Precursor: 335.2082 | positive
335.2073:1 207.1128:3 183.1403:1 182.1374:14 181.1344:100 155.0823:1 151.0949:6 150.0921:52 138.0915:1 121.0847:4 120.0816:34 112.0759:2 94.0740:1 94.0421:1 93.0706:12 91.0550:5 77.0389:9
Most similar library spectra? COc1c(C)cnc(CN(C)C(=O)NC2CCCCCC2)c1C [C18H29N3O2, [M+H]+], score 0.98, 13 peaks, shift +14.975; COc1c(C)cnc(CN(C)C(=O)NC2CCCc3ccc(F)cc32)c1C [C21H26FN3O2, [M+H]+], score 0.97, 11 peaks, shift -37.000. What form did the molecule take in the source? [M+H]+. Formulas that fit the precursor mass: C17H26N4O3 (+1.3 ppm), C11H27N8O2P (+4.4 ppm), C12H26F4N4O2 (+5.2 ppm), C10H23FN10O2 (+5.9 ppm); 20 CHNOPSFCl formulas within 10 ppm. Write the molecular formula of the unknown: C17H26N4O3. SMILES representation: CCN1CC(NC(=O)N(C)Cc2ncc(C)c(OC)c2C)CC1=O. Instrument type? Bruker timsTOF Pro 2. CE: stepped 20/40/60 eV. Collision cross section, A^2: 184.2.
